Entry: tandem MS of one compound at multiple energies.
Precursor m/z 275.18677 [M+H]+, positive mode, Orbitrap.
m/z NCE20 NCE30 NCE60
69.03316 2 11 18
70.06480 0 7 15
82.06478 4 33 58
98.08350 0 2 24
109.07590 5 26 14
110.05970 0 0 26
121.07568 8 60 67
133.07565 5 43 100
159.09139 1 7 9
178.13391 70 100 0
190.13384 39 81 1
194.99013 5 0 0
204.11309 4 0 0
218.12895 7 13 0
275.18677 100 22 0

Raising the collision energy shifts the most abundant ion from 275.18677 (C15H23N4O+) to 133.07565 (C8H9N2+).
{"formula": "C15H22N4O", "smiles": "CN1CCN(c2ncccc2CNC(=O)C2CC2)CC1"}
